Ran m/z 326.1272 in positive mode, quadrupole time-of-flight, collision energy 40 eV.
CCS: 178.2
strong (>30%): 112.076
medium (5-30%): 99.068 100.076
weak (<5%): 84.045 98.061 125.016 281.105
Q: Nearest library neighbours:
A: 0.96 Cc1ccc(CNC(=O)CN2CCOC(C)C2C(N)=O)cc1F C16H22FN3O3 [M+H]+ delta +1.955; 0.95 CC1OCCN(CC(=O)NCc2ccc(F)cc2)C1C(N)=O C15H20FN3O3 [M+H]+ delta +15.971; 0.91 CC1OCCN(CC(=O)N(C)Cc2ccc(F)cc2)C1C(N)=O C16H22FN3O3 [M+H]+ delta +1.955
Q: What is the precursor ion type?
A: [M+H]+
Q: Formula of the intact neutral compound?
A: C15H20ClN3O3
Q: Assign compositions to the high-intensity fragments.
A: 112.076 C6H10NO+, 100.076 C5H10NO+, 99.068 C5H9NO+, 84.045 C4H6NO+
Q: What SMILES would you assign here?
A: CC1OCCN(CC(=O)NCc2cccc(Cl)c2)C1C(N)=O
